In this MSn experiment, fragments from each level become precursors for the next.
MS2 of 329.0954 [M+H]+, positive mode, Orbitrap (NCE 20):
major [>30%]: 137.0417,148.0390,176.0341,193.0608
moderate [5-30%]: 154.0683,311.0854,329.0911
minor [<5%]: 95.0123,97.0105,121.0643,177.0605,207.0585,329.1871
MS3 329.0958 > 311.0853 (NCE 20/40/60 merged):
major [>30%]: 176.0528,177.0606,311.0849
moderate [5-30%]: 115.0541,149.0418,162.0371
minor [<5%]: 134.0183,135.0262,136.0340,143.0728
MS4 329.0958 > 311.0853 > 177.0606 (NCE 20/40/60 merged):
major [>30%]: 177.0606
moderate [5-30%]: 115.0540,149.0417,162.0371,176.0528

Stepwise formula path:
C17H17N2O3S+ -(H2O)-> C17H15N2O2S+ -(C7H4NO2)-> C10H11NS+
Deduce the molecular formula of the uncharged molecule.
C17H16N2O3S
Best-matching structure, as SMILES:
O=C(Cn1c(=O)oc2ccccc21)NCC1(c2ccsc2)CC1
